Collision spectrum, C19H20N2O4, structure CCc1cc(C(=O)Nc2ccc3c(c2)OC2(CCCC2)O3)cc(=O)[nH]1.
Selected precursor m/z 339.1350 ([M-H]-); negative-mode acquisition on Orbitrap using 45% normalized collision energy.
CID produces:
| m/e | RA | Ion |
| ---: | ---: | ---: |
| 122.061 | 100 | C7H8NO- |
| 216.067 | 77 | C12H10NO3- |
| 339.137 | 31 |  |
| 255.078 | 17 | C14H11N2O3- |
| 94.066 | 15 | C6H8N- |
| 188.072 | 14 | C11H10NO2- |
| 41.998 | 13 | CNO- |
| 272.081 | 12 | C14H12N2O4- |
| 150.019 | 10 | C7H4NO3- |
| 149.012 | 9 | C7H3NO3- |
| 132.009 | 8 | C7H2NO2- |
